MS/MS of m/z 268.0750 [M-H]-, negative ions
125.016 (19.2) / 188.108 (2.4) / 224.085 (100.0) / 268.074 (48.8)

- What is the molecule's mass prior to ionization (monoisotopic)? 269.0819
- Formula: C13H16ClNO3
- Structural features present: carboxylic acid; amide; benzene ring; aryl chloride
- Deduced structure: C(=O)(NC(C(=O)O)C(C)C)c1cc(C)cc(Cl)c1
- Which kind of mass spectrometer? Bruker timsTOF Pro 2
- CE: 20 eV
- CCS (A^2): 167.6
